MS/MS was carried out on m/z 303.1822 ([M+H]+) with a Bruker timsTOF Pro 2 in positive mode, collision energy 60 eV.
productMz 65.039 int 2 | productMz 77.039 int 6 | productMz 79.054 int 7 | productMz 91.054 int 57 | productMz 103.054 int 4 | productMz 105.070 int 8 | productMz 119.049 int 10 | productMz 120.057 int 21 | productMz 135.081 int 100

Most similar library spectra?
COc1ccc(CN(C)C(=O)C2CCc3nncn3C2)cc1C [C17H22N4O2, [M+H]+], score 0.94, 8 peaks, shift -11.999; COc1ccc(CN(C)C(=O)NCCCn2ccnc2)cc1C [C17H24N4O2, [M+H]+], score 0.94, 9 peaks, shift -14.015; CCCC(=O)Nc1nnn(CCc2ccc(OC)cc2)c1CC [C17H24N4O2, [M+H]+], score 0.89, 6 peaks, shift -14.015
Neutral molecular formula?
C16H22N4O2
Compound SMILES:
c1cn(CCCNC(=O)NCc2ccc(OC)c(C)c2)cn1
